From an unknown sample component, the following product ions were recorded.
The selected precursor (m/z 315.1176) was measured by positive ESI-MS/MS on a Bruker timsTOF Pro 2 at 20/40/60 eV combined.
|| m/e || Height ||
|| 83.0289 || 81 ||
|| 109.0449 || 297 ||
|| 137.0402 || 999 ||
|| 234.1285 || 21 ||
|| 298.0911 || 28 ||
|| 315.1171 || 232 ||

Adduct [M+H]+ -> M = 315.1176 - 1.0073 = 314.1103 Da
Accurate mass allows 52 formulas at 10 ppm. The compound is C14H19FN2O3S (+0.9 ppm, 6 rings plus double bonds).
Candidate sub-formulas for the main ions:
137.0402 C8H6FO+, loss of C6H14N2O2S
109.0449 C7H6F+, loss of C7H14N2O3S; fluorobenzyl
Possible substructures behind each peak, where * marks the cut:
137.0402 *C(=O)c1cc(C)ccc1F
109.0449 *c1cc(C)ccc1F
The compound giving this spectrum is [1-(2-fluoro-5-methylbenzoyl)piperidin-3-yl]methanesulfonamide, C14H19FN2O3S, SMILES Cc1ccc(F)c(C(=O)N2CCCC(CS(N)(=O)=O)C2)c1.
